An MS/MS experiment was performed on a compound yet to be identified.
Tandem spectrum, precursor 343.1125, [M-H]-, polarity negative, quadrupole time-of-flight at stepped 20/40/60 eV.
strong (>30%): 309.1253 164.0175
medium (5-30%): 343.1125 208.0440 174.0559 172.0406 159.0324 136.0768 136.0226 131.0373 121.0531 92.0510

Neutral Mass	344.1195
Precursor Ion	C18H19N2O3S-
Fragments	208.0440 C10H10NO2S-; 164.0175 C8H6NOS-; 131.0373 C8H5NO-; 121.0531 C7H7NO-; 92.0510 C6H6N-
Formula	C18H20N2O3S
Rdbe	10
Groups	amide, methoxy, thioether, benzene ring
Smiles	c1cc(C)cc(NC(=O)CSCC(=O)Nc2ccccc2)c1OC
